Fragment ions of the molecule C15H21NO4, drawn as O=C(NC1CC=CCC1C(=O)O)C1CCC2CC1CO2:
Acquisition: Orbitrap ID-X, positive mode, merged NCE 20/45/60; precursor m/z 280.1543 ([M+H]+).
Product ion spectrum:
mz,Relative,ion
55.054,0.06,C4H7+
67.054,0.23,C5H7+
79.054,0.30,C6H7+
81.070,0.18,C6H9+
82.065,0.11,C5H8N+
91.054,0.11,C7H7+
93.070,0.31,C7H9+
95.049,0.12,C6H7O+
95.085,0.28,C7H11+
107.049,0.12,C7H7O+
111.080,0.03,C7H11O+
120.080,0.02,C8H10N+
124.075,0.14,C7H10NO+
125.059,0.02,C7H9O2+
139.075,0.04,C8H11O2+
142.086,0.16,C7H12NO2+
156.102,0.03,C8H14NO2+
262.144,0.17,C15H20NO3+
280.154,1.00,C15H22NO4+
